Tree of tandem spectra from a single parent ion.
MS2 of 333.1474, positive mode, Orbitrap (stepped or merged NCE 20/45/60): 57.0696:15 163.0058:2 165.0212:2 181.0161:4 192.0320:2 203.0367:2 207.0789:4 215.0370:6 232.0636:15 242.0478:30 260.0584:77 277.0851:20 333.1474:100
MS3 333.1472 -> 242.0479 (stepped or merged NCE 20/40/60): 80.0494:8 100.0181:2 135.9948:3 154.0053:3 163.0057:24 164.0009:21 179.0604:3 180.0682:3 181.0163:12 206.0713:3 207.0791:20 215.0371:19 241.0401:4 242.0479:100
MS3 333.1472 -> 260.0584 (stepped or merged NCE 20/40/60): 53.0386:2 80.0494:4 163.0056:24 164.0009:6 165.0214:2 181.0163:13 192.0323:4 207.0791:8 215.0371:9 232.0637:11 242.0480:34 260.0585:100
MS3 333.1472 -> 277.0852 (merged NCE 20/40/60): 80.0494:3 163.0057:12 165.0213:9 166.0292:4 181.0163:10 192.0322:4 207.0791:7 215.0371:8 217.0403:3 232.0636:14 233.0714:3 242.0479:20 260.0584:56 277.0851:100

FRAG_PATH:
C17H22ClN4O+ -(C4H13NO)-> C13H9ClN3+
C17H22ClN4O+ -(C4H11N)-> C13H11ClN3O+
C17H22ClN4O+ -(C4H8)-> C13H14ClN4O+
{"adduct": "[M+H]+", "formula": "C17H21ClN4O", "smiles": "CC(C)(C)NC(=O)C1CCN(c2cnc3cc(Cl)ccc3n2)C1", "name": "N-tert-butyl-1-(6-chloroquinoxalin-2-yl)pyrrolidine-3-carboxamide"}
